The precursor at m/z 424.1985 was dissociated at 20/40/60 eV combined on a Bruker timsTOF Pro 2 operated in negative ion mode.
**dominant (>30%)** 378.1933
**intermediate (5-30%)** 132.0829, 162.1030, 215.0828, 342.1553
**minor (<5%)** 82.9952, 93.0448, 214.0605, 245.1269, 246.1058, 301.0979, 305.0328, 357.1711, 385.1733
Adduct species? [M+HCOO]-
Provide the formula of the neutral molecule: C21H25N5O2
Label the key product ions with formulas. 378.1933 C21H24N5O2-; 215.0828 C12H11N2O2-; 162.1030 C9H12N3-; 132.0829 C9H10N-
Contained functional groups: amide; urea; benzene ring; pyridine; piperazine
Write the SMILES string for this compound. O=C(NCC(=O)N1CCCc2ccccc21)N1CCN(c2ccccn2)CC1
